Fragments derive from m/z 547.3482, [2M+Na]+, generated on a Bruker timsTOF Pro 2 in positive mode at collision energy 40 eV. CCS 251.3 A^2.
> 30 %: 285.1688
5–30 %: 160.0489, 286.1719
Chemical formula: C14H22N4O. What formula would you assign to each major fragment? 285.1688 C14H22N4NaO+, 160.0489 C6H7N3NaO+. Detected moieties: urea, piperidine, pyrazole. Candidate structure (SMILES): Cc1cc(NC(=O)N2CCC3(CCC3)CC2)nn1C. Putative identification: N-(1,5-dimethyl-1H-pyrazol-3-yl)-7-azaspiro[3.5]nonane-7-carboxamide.
